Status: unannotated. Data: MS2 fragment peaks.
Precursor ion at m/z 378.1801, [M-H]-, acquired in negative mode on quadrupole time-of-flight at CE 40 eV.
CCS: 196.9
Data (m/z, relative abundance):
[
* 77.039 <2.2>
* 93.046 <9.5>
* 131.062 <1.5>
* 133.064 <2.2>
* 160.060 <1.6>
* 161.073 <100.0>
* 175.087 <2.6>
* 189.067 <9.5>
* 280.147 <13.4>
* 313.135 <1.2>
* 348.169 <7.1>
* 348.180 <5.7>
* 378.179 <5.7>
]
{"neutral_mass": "379.1896", "formula": "C22H25N3O3", "rdbe": "12", "groups": "amide, alcohol, benzene ring, pyridine, piperidine", "smiles": "O=C(Nc1cc(C(=O)N2CCC(c3ccccc3)C(CO)C2)ccn1)C1CC1"}
